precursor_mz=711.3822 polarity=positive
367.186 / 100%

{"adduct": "[2M+Na]+", "neutral_mass": "344.1961", "formula": "C17H24N6O2", "precursor_ion": "C34H48N12NaO4+", "fragments": "367.186 C17H24N6NaO2+", "instrument": "Bruker timsTOF Pro 2", "collision_energy": "20 eV", "ccs": "266.0"}
